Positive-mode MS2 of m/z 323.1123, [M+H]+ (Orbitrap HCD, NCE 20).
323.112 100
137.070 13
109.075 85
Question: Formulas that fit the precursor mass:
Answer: C12H14F4N4O2 (-0.8 ppm), C15H13F3N4O (+2.7 ppm), C11H18F4O6 (+3.3 ppm), C15H21F3S2 (+4.2 ppm), C13H19FO8 (-4.3 ppm); 35 CHNOPSFCl formulas within 5 ppm
Question: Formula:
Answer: C12H14F4N4O2
Question: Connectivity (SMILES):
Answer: Cc1cc(C)n(CC(=O)N2N=C(C(F)F)CC2(O)C(F)F)n1
